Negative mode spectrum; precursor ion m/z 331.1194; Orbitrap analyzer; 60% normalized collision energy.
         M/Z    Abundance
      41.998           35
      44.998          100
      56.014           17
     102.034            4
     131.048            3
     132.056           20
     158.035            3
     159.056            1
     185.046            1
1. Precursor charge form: [M-H]-
2. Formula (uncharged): C19H16N4O2
3. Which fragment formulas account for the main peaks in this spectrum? 102.034 C7H4N-, 41.998 CNO-
4. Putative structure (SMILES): CC(Cc1nc(-c2ccccc2)no1)NC(=O)c1cccc(C#N)c1
